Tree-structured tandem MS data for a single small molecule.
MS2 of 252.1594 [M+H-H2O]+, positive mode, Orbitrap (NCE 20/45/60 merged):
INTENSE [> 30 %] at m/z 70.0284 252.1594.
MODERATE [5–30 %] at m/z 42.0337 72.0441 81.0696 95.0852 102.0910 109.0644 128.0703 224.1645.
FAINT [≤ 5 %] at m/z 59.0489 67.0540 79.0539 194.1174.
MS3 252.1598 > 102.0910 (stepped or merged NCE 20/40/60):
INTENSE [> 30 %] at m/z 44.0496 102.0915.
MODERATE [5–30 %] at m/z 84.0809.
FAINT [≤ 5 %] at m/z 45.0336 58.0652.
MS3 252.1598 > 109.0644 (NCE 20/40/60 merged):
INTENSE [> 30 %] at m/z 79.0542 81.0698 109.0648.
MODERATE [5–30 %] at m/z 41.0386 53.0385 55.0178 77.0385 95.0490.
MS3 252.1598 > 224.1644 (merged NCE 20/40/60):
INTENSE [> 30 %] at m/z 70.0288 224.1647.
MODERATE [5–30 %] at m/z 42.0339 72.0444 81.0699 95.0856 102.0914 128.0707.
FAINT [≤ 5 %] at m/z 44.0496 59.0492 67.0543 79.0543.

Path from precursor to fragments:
C14H22NO3+ -(C9H10O2)-> C5H12NO+
C14H22NO3+ -(C7H13NO2)-> C7H9O+
C14H22NO3+ -(CO)-> C13H22NO2+
{"formula": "C14H23NO4", "smiles": "CC1COCCN1C(=O)CC1(CC(=O)O)CCCC1"}
